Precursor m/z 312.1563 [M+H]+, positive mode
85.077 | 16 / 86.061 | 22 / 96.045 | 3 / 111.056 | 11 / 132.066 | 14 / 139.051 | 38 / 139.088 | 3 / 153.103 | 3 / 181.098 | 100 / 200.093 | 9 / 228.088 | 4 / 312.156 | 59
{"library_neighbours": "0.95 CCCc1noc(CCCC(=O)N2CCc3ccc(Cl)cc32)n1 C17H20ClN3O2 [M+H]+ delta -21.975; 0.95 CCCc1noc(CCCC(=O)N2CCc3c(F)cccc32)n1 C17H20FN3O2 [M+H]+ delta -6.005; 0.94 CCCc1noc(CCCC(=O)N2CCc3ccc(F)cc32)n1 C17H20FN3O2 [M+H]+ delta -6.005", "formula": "C14H21N3O5", "smiles": "CCCc1noc(CCCC(=O)N2CCOC(C(=O)O)C2)n1", "instrument": "Bruker timsTOF Pro 2", "collision_energy": "20/40/60 eV combined"}
